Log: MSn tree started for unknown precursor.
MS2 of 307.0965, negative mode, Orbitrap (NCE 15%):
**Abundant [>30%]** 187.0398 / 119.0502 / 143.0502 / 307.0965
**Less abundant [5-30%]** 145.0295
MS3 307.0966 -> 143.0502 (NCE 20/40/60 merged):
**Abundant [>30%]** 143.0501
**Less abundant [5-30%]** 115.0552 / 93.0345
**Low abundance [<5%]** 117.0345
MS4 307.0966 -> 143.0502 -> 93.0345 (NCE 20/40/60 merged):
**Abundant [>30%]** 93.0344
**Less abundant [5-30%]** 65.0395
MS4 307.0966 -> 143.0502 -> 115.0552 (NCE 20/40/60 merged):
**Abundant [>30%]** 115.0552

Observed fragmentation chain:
C19H15O4- -(C9H8O3)-> C10H7O- -(C4H2)-> C6H5O-
C19H15O4- -(C9H8O3)-> C10H7O- -(CO)-> C9H7-
Adduct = [M-H]-
Formula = C19H16O4
Class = Phenylpropanoids and polyketides > Diarylheptanoids > Linear diarylheptanoids
Smiles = O=C(C=Cc1ccc(O)cc1)CC(=O)C=Cc1ccc(O)cc1
Name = Bisdemethoxycurcumin
Main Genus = Curcuma
